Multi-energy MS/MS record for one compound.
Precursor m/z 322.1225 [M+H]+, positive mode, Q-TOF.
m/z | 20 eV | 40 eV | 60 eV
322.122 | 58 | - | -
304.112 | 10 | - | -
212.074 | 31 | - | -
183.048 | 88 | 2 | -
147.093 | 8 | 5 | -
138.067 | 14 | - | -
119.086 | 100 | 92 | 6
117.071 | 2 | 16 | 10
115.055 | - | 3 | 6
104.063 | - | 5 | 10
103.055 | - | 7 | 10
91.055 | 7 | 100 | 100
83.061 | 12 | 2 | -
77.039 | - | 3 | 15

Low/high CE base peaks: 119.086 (C9H11+) / 91.055 (C7H7+).
{"fragments": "212.074 C10H14NO2S+, 183.048 C9H11O2S+, 138.067 C6H8N3O+, 119.086 C9H11+, 117.071 C9H9+, 91.055 C7H7+, 83.061 C4H7N2+, 77.039 C6H5+", "formula": "C15H19N3O3S", "smiles": "CC(C)c1cccc(S(=O)(=O)NCc2nc(C3CC3)no2)c1"}
